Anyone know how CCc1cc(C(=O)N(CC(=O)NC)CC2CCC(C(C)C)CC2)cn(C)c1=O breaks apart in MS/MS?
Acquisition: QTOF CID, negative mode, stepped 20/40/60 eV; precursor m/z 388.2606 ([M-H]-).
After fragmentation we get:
331.241 100
251.178 28
192.090 21
112.028 11
274.217 8
388.261 5
Collision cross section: 207.4
